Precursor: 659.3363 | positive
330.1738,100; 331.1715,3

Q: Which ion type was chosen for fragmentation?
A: [2M+H]+
Q: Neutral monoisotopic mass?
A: 329.1652
Q: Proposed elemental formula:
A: C17H20FN5O
Q: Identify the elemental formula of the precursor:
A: C34H41F2N10O2+
Q: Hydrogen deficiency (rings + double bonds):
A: 10
Q: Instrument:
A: Bruker timsTOF Pro 2
Q: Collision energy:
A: 20 eV
Q: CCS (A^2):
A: 260.1
